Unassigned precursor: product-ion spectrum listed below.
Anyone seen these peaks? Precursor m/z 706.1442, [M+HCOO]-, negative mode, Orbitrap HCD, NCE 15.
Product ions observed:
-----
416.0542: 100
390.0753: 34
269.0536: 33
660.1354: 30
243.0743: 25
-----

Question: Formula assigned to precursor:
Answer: C33H24ClF3N7O6-
Question: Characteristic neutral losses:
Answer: CH2O2 (formic acid from the adduct) to 660.1354
Question: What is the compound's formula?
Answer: C32H23ClF3N7O4
Question: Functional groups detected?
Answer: amide, urea, benzene ring, pyridine, trifluoromethyl, aryl chloride
Question: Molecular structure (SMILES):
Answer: O=C(Nc1cccc(-c2nc(-c3ccc(NC(=O)c4cccnc4)cc3Cl)no2)c1)Nc1ccc(NC(=O)C2CC2)c(C(F)(F)F)c1
Question: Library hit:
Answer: EGFR-IN-8
